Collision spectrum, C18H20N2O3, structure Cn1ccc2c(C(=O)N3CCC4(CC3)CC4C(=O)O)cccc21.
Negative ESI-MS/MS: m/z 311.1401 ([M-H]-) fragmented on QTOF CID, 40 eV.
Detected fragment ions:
big peaks, >30%: m/z 130.067
mid-size peaks, 5-30%: m/z 108.045 115.041 134.059 141.045 249.103
small peaks, <5%: m/z 107.051 155.061
